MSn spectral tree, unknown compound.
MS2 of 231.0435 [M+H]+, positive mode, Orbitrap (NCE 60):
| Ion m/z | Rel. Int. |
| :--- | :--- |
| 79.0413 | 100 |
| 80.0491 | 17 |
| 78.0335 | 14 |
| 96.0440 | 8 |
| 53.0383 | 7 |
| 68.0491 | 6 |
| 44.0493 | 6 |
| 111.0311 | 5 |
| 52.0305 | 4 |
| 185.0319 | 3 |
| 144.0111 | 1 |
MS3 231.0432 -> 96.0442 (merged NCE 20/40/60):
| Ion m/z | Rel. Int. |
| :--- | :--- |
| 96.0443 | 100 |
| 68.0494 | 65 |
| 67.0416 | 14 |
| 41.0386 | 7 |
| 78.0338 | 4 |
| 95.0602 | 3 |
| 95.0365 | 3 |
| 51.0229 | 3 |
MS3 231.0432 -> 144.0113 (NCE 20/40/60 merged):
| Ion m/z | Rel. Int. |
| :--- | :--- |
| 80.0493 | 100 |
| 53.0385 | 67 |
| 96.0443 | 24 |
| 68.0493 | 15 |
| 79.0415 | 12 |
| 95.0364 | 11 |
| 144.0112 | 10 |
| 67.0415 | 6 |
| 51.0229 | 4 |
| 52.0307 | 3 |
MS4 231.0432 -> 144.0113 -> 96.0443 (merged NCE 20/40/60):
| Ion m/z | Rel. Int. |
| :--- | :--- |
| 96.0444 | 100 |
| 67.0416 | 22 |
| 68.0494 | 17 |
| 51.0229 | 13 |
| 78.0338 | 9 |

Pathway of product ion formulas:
C8H11N2O4S+ -(C3H5NO2)-> C5H6NO2S+ -(OS)-> C5H6NO+
{"formula": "C8H10N2O4S", "smiles": "CN(CC(=O)O)S(=O)(=O)c1cccnc1"}
